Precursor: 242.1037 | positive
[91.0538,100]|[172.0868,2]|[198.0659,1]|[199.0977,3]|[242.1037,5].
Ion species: [M+H]+. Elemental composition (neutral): C12H11N5O. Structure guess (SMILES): Nc1nc(OCc2ccccc2)c2[nH]cnc2n1. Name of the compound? o6-benzylguanine. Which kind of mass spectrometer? Orbitrap ID-X. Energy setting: NCE 30.
